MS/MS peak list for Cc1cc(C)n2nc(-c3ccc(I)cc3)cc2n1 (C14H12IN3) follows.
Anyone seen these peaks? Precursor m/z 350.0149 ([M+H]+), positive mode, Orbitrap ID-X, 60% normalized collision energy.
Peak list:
Ion m/z, I(rel) [%], assignment
76.0307, 9, C6H4+
80.0494, 8, 
81.0446, 20, 
147.0790, 25, C8H9N3+
222.1027, 19, C14H12N3+
223.1104, 100, C14H13N3+
350.0143, 11, C14H13IN3+
